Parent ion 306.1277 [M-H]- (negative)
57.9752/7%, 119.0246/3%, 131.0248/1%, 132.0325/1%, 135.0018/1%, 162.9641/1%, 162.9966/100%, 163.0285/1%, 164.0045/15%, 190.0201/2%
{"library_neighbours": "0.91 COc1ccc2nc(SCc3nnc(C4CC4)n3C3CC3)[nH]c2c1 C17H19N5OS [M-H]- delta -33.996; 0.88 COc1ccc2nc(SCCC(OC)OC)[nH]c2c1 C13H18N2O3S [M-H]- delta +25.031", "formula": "C15H21N3O2S", "fragments": "164.0045 C7H4N2OS-; 162.9966 C7H3N2OS-", "groups": "tertiary amine; thioether; benzene ring; morpholine; imidazole", "smiles": "CCOc1ccc2nc(SCCN3CCOCC3)[nH]c2c1", "name": "Fabomotizole", "instrument": "Orbitrap ID-X", "collision_energy": "NCE 60"}
